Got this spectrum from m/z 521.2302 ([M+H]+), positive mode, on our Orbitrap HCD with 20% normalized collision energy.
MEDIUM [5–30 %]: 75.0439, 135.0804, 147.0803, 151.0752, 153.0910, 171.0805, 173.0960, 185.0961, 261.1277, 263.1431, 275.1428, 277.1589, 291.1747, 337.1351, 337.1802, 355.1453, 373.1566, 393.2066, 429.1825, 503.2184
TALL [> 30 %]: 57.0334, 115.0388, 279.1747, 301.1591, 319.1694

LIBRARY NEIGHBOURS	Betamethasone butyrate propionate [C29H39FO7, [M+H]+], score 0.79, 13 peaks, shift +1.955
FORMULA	C28H37ClO7
FRAGMENTS	337.1802 C22H25O3+, 115.0388 C5H7O3+, 57.0334 C3H5O+
CLASS	Steroids and steroid derivatives / Pregnane steroids
SMILES	CCC(=O)OCC(=O)C1(OC(=O)CC)C(C)CC2C3CCC4=CC(=O)C=CC4(C)C3(Cl)C(O)CC21C
NAME	Beclomethasone dipropionate
